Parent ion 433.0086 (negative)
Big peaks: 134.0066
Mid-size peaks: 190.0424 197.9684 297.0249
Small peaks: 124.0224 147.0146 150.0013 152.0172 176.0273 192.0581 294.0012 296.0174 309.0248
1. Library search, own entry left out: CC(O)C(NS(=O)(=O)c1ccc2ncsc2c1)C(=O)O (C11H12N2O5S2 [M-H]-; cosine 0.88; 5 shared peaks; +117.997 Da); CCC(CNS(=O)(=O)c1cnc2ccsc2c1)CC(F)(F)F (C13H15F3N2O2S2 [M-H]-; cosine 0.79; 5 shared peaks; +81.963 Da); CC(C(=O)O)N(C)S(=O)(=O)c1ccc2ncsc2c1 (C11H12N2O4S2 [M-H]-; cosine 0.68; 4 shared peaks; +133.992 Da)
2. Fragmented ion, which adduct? [M-H]-
3. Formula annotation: C19H15ClN2O4S2
4. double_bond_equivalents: 13
5. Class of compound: Organoheterocyclic compounds / Benzothiazoles
6. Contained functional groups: carboxylic acid, benzene ring, indole, thiazole, aryl chloride
7. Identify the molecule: Lanifibranor
8. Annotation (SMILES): O=C(O)CCCc1cc2cc(Cl)ccc2n1S(=O)(=O)c1ccc2ncsc2c1
9. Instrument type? Orbitrap ID-X
10. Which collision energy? NCE 60
